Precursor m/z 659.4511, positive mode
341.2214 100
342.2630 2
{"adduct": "[2M+Na]+", "formula": "C19H30N2O2", "precursor_ion": "C38H60N4NaO4+", "instrument": "Bruker timsTOF Pro 2", "collision_energy": "20/40/60 eV combined", "ccs": "272.4"}
